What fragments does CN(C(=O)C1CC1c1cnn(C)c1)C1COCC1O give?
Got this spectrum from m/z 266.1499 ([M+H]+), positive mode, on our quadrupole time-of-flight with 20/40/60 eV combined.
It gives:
tall, above 30% of base peak: 266.150 [C13H20N3O3+] 149.071 [C8H9N2O+] 121.076 [C7H9N2+] | medium, 5-30%: 94.065 [C6H8N+] 80.049 [C5H6N+] 105.045 [C6H5N2+] 248.139 [C13H18N3O2+] | short, below 5%: 106.054 [C6H6N2+]
Ion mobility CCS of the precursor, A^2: 170.0
